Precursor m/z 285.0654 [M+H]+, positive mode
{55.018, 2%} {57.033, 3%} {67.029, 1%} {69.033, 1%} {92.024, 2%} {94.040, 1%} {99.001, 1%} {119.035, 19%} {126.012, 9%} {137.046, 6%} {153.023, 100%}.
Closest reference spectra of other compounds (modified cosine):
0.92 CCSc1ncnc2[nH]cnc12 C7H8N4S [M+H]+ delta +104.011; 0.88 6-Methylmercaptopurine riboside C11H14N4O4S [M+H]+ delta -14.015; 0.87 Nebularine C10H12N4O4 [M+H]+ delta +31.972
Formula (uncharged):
C10H12N4O4S
To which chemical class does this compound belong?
Purine nucleosides
Annotated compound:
(2R,3S,4R,5R)-2-(hydroxymethyl)-5-(6-sulfanylpurin-9-yl)oxolane-3,4-diol
Structure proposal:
OCC1OC(n2cnc3c(=S)nc[nH]c32)C(O)C1O
Instrument:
Orbitrap ID-X
CE:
NCE 60
